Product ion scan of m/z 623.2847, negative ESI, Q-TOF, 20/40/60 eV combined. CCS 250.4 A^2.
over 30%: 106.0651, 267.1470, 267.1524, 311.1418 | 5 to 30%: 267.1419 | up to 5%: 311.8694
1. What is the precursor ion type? [2M-H]-
2. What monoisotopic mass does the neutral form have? 312.1474
3. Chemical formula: C18H20N2O3
4. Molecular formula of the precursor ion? C36H39N4O6-
5. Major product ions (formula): 311.1418 C18H19N2O3-, 267.1524 C17H19N2O-, 106.0651 C7H8N-
6. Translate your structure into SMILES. CCC(NC(=O)Cc1ccc(C)nc1)(C(=O)O)c1ccccc1
7. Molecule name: 2-[2-(6-methylpyridin-3-yl)acetamido]-2-phenylbutanoic acid
